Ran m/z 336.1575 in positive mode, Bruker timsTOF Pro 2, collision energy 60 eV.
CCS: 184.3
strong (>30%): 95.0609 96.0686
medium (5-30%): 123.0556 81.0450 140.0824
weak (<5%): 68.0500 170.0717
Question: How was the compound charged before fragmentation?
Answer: [M+H]+
Question: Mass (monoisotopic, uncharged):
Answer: 335.1495
Question: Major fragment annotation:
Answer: 140.0824 C6H10N3O+; 123.0556 C6H7N2O+; 96.0686 C5H8N2+; 95.0609 C5H7N2+; 81.0450 C4H5N2+
Question: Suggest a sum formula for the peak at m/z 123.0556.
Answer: C6H7N2O+
Question: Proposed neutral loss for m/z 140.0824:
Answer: C11H8N4
Question: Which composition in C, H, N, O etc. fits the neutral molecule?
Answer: C17H17N7O
Question: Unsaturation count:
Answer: 13
Question: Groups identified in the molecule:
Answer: amide, benzene ring, imidazole, pyrazole
Question: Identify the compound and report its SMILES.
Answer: Cn1cncc1CC(=O)Nc1n[nH]c2c1c(-c1ccccc1)nn2C
